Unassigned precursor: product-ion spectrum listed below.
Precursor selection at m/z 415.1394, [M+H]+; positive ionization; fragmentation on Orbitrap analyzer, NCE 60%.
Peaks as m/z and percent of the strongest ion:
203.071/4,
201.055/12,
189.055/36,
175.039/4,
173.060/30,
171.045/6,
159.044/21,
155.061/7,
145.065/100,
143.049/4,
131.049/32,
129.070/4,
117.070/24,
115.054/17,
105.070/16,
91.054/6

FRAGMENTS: 201.055 C12H9O3+, 189.055 C11H9O3+, 173.060 C11H9O2+, 159.044 C10H7O2+, 145.065 C10H9O+, 131.049 C9H7O+, 115.054 C9H7+, 105.070 C8H9+
FORMULA: C22H22O8
RDBE: 12
CLASS: Lignans, neolignans and related compounds / Lignan lactones
NP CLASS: Shikimates and Phenylpropanoids / Lignans / Arylnaphthalene and aryltetralin lignans
SMILES: COc1cc(C2c3cc4c(c(O)c3CC3COC(=O)C32)OCO4)cc(OC)c1OC
NAME: beta-Peltatin
REPORTED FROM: Podophyllum peltatum, Sinopodophyllum hexandrum, Linum flavum, among others
